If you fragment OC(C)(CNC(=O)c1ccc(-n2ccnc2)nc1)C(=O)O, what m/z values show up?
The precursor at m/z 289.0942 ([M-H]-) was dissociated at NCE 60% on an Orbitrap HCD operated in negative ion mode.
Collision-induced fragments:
# TALL, over 30%
41.9981 [CNO-]	67.0296 [C3H3N2-]	144.0561 [C8H6N3-]
# MEDIUM, 5 to 30%
70.0293 [C3H4NO-]	98.0242 [C4H4NO2-]
